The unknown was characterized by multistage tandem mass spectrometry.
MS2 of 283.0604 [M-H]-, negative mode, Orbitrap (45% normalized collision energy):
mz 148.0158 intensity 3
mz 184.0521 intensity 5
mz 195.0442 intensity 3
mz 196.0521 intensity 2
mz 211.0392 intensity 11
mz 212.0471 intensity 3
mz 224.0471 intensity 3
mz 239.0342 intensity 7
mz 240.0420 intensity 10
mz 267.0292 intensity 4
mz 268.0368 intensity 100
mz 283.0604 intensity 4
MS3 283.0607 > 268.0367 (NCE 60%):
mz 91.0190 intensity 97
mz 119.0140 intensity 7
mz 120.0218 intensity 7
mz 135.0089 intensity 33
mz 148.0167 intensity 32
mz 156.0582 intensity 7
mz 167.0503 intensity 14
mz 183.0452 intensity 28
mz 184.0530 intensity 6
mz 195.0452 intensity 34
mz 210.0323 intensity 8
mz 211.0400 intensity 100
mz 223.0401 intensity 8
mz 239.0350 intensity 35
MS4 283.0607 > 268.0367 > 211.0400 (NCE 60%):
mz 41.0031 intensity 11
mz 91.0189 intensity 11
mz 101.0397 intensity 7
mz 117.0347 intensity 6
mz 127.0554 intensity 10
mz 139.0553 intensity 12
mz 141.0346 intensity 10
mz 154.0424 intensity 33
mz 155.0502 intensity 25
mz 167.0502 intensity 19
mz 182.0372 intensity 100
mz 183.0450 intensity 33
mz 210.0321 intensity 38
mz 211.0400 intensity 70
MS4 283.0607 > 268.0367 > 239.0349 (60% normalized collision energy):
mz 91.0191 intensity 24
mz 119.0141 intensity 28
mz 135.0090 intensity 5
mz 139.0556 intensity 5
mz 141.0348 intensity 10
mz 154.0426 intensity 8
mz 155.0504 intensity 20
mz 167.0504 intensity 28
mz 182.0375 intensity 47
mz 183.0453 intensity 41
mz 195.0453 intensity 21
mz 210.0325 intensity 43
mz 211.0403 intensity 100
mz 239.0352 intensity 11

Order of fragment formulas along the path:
C16H11O5- -(CH3)-> C15H8O5- -(CHO)-> C14H7O4-
1. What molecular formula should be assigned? C16H12O5
2. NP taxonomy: Shikimates and Phenylpropanoids / Isoflavonoids / Isoflavones
3. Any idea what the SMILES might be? COc1cc(-c2coc3cc(O)ccc3c2=O)ccc1O
4. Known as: 3'-Methoxydaidzein
